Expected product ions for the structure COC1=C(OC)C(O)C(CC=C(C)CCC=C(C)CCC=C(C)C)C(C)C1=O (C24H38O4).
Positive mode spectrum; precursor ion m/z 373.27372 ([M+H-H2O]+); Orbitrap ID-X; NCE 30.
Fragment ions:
69.06966 330 C5H9+
81.06988 296 C6H9+
95.08517 299 C7H11+
109.10118 260 C8H13+
137.05954 609 C8H9O2+
169.08580 999 C9H13O3+
181.08559 670 C10H13O3+
